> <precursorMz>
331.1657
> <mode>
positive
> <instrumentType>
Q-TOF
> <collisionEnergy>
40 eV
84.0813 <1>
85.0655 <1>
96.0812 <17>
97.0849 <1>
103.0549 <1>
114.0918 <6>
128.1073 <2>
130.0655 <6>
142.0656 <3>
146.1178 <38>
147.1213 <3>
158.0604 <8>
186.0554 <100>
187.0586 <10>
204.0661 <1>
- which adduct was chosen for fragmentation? [M+H]+
- Based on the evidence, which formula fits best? C18H22N2O4
- What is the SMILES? Cc1ccc2c(O)c(C(=O)N3CCC(CO)(COC)C3)cnc2c1
